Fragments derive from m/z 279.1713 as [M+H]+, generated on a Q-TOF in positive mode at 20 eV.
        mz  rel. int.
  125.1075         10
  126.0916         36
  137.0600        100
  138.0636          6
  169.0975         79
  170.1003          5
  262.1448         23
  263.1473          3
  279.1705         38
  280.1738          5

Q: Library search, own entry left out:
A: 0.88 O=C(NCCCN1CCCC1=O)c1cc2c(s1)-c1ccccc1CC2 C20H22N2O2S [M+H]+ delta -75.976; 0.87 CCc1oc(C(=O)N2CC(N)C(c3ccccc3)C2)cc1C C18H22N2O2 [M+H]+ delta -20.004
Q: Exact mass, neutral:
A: 278.1630
Q: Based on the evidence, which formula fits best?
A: C15H22N2O3
Q: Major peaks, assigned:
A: 262.1448 C15H20NO3+; 169.0975 C8H13N2O2+; 137.0600 C8H9O2+; 126.0916 C7H12NO+; 125.1075 C7H13N2+
Q: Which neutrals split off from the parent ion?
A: H3N (ammonia) to 262.1448
Q: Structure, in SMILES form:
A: CCc1cc(C)c(C(=O)N2CCCC(CC(N)=O)C2)o1
